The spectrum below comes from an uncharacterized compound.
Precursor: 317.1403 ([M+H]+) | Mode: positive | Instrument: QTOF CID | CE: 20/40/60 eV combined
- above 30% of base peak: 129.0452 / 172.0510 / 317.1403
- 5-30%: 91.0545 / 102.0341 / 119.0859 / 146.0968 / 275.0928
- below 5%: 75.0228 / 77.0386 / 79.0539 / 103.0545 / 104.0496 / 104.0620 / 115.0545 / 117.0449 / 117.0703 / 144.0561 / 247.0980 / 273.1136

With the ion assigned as [M+H]+, the free molecule has mass 317.1403 - 1.0073 = 316.1330.
Even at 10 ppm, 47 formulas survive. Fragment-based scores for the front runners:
C16H17FN4O2 -1.7 ppm, 95%
C19H16N4O +1.9 ppm, 99%
C14H16F4N4 +6.1 ppm, 84%
C16H20N4OS -8.7 ppm, 94%
Of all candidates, C19H16N4O explains the product ions best (+1.9 ppm, RDBE 14).
Sub-formulas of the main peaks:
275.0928 C16H11N4O+, loss of propene (C3H6)
247.0980 C15H11N4+, loss of C4H6O
119.0859 C9H11+, loss of C10H6N4O
117.0703 C9H9+, loss of C10H8N4O
91.0545 C7H7+, loss of C12H10N4O; benzyl/tropylium
77.0386 C6H5+, loss of C13H12N4O; phenyl
Substructures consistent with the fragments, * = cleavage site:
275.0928 *c1ccc(-c2nn3cnc4ccccc4c3nc2=O)cc1
119.0859 *c1ccc(C(C)C)cc1
117.0703 *c1ccc(C(C)C)cc1
77.0386 *c1ccc(*)cc1
Compound: CC(C)c1ccc(-c2nn3cnc4ccccc4c3nc2=O)cc1; Formula: C19H16N4O
